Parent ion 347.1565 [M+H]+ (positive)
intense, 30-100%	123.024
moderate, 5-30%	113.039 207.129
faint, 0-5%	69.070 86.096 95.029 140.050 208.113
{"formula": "C19H20F2N2O2", "smiles": "CC(C)(CNC(=O)c1cccc(F)c1)CNC(=O)c1cccc(F)c1", "instrument": "Orbitrap ID-X", "collision_energy": "60% (normalized)"}
